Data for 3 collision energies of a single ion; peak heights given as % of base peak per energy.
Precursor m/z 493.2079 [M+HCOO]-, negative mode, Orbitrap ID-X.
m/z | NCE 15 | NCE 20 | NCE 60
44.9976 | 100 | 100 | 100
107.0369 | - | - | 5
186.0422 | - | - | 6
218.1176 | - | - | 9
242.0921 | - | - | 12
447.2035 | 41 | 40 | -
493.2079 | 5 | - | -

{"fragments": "447.2035 C25H27N4O4-", "formula": "C25H28N4O4", "smiles": "COc1ccc(-n2nc(N3CCCC(C(=O)NCc4cccc(OC)c4)C3)ccc2=O)cc1", "name": "1-[1-(4-METHOXYPHENYL)-6-OXO-1,6-DIHYDROPYRIDAZIN-3-YL]-N-[(3-METHOXYPHENYL)METHYL]PIPERIDINE-3-CARBOXAMIDE"}
